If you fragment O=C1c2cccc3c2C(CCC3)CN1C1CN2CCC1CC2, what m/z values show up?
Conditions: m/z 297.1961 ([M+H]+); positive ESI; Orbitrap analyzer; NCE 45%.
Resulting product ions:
strong (>30%): 297.1962 [C19H25N2O+] 110.0964 [C7H12N+]
medium (5-30%): 200.1070 [C13H14NO+] 188.1070 [C12H14NO+] 82.0651 [C5H8N+] 81.0698 [C6H9+] 68.0494 [C4H6N+] 56.0495 [C3H6N+]
weak (<5%): 93.0698 [C7H9+] 79.0541 [C6H7+] 55.0542 [C4H7+]
